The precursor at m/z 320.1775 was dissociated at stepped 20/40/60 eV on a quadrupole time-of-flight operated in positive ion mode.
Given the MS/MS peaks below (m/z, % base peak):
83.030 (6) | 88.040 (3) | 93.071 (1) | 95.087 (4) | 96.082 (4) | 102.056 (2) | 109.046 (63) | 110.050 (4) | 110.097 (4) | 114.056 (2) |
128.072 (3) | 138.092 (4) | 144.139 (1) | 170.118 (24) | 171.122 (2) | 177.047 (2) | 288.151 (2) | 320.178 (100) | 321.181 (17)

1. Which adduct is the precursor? [M+H]+
2. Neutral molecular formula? C17H22FN3O2
3. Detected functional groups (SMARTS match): methoxy, aniline nitrogen, benzene ring, piperidine, aryl fluoride
4. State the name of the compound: 1-{3-[(4-fluorophenyl)methyl]-1,2,4-oxadiazol-5-yl}-4-(methoxymethyl)-4-methylpiperidine
5. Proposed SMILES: COCC1(C)CCN(c2nc(Cc3ccc(F)cc3)no2)CC1
